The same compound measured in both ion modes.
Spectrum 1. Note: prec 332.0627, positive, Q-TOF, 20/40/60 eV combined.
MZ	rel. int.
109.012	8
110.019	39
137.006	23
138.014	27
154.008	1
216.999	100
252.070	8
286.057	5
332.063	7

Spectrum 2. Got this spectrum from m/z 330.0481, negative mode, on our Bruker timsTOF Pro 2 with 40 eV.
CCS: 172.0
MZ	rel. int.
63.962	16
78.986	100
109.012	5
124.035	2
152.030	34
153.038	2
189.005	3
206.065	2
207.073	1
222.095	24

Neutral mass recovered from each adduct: 331.0554 from 332.0627 as [M+H]+, 331.0554 from 330.0481 as [M-H]-.
- Molecular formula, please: C13H17NO5S2
- For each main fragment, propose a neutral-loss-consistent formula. from the [M+H]+ precursor, 252.070 C12H14NO3S+, 216.999 C8H9O3S2+, 138.014 C7H6OS+, 137.006 C7H5OS+, 110.019 C6H6S+
- Please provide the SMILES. Cc1sc(C(=O)N2CCCC2C(=O)O)cc1CS(C)(=O)=O
- Identify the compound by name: 1-[4-(methanesulfonylmethyl)-5-methylthiophene-2-carbonyl]pyrrolidine-2-carboxylic acid
